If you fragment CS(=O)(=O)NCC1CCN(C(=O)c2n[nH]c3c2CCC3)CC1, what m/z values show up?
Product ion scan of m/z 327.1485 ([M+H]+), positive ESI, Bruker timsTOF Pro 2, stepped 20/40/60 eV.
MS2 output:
77.0388 / 7; 92.0498 / 4; 98.0967 / 5; 135.0557 / 100; 193.1011 / 15; 198.0919 / 11; 327.1494 / 49
CCS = 175.8
